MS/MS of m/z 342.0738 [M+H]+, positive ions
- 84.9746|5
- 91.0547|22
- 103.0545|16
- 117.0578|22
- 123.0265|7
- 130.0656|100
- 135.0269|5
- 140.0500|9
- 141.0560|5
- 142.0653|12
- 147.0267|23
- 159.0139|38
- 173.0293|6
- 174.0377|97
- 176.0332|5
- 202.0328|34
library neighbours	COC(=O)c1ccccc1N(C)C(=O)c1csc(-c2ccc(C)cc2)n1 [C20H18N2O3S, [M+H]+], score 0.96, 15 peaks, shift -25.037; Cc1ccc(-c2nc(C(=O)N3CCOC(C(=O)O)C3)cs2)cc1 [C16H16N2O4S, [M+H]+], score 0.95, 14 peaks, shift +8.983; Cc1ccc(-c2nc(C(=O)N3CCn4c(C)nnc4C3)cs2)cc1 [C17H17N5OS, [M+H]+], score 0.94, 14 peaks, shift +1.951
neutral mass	341.0657
candidate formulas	C10H17Cl2N5O4 (+2.2 ppm), C17H15N3OS2 (+2.5 ppm), C8H12F5N3O6 (+5.6 ppm); 99 CHNOPSFCl formulas within 10 ppm
formula	C17H15N3OS2
fragments	202.0328 C11H8NOS+, 174.0377 C10H8NS+, 173.0293 C10H7NS+, 159.0139 C9H5NS+, 91.0547 C7H7+
name	N-{4H,5H,6H-cyclopenta[d][1,3]thiazol-2-yl}-2-(4-methylphenyl)-1,3-thiazole-4-carboxamide
smiles	Cc1ccc(-c2nc(C(=O)Nc3nc4c(s3)CCC4)cs2)cc1
instrument	Bruker timsTOF Pro 2
collision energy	60 eV
ccs	184.4
